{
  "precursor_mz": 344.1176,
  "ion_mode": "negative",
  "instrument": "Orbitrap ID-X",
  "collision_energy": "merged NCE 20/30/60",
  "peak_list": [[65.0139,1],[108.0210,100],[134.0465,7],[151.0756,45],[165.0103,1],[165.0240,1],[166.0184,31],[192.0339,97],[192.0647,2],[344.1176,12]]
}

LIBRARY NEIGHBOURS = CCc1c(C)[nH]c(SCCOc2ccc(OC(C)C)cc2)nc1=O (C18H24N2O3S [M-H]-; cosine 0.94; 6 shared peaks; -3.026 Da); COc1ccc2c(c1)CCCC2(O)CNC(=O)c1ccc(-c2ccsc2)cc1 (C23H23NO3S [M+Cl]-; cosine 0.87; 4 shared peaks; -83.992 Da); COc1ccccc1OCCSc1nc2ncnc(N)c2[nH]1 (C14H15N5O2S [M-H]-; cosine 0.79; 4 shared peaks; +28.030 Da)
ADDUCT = [M-H]-
CANDIDATE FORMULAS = C16H19N5O2S (-3.1 ppm), C10H24ClN5O4S (+3.3 ppm), C10H18F3N5O5 (-3.3 ppm), C12H21F2NO8 (+3.9 ppm), C11H22F2N3O5P (-4.7 ppm); 31 CHNOPSFCl formulas within 5 ppm
FORMULA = C16H19N5O2S
CLASS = Purines and purine derivatives
GROUPS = thioether; benzene ring; imidazole; pyrimidine
SMILES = CCCOc1ccc(OCCSc2nc3ncnc(N)c3[nH]2)cc1
NAME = 8-{[2-(4-propoxyphenoxy)ethyl]sulfanyl}-9H-purin-6-amine
